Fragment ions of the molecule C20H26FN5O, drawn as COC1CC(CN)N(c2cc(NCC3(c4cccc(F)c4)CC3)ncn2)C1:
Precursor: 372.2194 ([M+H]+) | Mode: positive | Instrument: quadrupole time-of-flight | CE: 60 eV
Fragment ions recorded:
mass:
180.1140 207.1255 109.0455 135.0675 175.0985 149.0783 121.0455 151.0619
Intensity:
100 88 81 75 44 35 35 32
ann:
[C9H14N3O+] [C10H15N4O+] [C7H6F+] - - [C10H10F+] [C8H6F+] -
